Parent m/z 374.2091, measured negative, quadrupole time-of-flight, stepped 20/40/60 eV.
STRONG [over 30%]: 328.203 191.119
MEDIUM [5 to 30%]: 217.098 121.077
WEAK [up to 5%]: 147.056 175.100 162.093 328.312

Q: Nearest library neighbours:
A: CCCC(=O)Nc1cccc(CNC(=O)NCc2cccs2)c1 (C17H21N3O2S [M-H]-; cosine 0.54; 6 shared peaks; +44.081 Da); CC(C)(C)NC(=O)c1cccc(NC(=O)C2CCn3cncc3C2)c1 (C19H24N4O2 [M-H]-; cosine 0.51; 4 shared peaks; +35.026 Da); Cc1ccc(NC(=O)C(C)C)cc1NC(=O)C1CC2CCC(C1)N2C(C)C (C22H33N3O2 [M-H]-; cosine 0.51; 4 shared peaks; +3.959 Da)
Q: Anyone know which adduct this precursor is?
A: [M+HCOO]-
Q: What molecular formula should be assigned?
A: C19H27N3O2
Q: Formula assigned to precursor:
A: C20H28N3O4-
Q: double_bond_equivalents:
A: 8
Q: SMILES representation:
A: CC(C)C(=O)Nc1cccc(CNC(=O)NCC2CC=CCC2)c1
